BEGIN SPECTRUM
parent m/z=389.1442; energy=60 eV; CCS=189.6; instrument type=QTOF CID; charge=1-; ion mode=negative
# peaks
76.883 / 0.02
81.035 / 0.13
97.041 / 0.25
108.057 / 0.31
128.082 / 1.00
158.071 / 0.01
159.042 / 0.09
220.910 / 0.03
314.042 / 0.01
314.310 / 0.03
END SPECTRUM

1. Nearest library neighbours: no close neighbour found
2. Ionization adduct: [M+HCOO]-
3. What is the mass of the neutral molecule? 344.1460
4. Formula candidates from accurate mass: C15H19F3N4O2 (0.0 ppm), C20H22ClFN2 (+1.3 ppm), C21H17FN4 (+6.6 ppm), C13H18F6N4 (+7.1 ppm), C17H20N4O4 (-7.1 ppm); 63 CHNOPSFCl formulas within 10 ppm
5. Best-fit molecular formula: C15H19F3N4O2
6. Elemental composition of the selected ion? C16H20F3N4O4-
7. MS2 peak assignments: 159.042 C8H6F3-, 128.082 C5H10N3O-, 97.041 C4H5N2O-
8. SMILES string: CNC(=O)NC1CN(C(=O)NCCc2ccc(C(F)(F)F)cc2)C1
9. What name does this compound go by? 3-[(methylcarbamoyl)amino]-N-{2-[4-(trifluoromethyl)phenyl]ethyl}azetidine-1-carboxamide
